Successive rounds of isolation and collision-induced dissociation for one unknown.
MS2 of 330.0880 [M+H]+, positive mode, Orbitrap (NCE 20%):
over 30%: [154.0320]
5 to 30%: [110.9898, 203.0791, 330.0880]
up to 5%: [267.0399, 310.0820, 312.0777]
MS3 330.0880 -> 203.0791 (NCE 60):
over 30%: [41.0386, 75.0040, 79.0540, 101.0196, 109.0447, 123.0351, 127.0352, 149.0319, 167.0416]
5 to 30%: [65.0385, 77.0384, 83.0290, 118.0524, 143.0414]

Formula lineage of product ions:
C14H15F3N3OS+ -(C5H5NOS)-> C9H10F3N2+
{"formula": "C14H14F3N3OS", "smiles": "O=C(NCCn1nc(C(F)(F)F)cc1C1CC1)c1ccsc1"}
